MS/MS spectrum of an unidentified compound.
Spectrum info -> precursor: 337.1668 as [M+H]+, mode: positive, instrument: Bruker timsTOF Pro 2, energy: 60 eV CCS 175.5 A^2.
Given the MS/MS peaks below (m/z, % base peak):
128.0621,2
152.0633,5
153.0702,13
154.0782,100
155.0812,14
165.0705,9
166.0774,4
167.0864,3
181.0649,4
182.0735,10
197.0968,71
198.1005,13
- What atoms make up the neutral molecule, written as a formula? C19H20N4O2
- Assigned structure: COc1cccc(-c2ccc(CNC(=O)CCn3cncn3)cc2)c1
